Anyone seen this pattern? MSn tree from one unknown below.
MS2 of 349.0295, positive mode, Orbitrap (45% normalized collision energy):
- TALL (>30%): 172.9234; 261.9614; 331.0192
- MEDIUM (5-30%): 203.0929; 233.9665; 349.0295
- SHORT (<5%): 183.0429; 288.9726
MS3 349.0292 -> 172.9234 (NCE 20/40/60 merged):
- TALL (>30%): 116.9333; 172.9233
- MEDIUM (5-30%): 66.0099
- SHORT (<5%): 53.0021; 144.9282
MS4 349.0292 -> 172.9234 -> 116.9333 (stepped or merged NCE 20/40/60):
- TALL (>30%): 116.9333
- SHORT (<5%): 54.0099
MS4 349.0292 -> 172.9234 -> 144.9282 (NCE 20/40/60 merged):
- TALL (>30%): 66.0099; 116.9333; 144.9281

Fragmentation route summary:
C14H14BrN4O2+ -(C9H12N4)-> C5H2BrO2+ -(C2O2)-> C3H2Br+
C14H14BrN4O2+ -(C9H12N4)-> C5H2BrO2+ -(CO)-> C4H2BrO+
ADDUCT	[M+H]+
FORMULA	C14H13BrN4O2
NAME	5-BROMO-N-[2-(PROPAN-2-YL)-[1,2,4]TRIAZOLO[1,5-A]PYRIDIN-8-YL]FURAN-2-CARBOXAMIDE
SMILES	C(C)(C)c1nc2c(NC(=O)c3ccc(Br)o3)cccn2n1
